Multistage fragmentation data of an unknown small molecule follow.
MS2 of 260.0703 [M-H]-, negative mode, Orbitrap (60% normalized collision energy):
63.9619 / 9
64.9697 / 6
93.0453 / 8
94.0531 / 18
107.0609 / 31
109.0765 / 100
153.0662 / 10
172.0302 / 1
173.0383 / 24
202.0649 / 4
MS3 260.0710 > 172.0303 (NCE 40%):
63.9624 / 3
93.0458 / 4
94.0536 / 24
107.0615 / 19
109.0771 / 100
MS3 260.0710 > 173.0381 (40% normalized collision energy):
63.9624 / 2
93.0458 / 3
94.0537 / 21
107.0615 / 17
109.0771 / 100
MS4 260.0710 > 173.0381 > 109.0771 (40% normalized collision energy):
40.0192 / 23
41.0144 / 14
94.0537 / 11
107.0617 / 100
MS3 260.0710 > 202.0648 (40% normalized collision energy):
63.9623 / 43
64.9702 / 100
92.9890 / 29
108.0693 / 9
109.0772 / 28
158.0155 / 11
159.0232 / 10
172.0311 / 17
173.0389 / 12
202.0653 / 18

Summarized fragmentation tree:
C9H14N3O4S- -(C3H6NO2)-> C6H8N2O2S-
C9H14N3O4S- -(C3H5NO2)-> C6H9N2O2S- -(O2S)-> C6H9N2-
C9H14N3O4S- -(C2H2O2)-> C7H12N3O2S-
What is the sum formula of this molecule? C9H15N3O4S
Best-matching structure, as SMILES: Cc1nn(C)c(C)c1S(=O)(=O)N(C)CC(=O)O
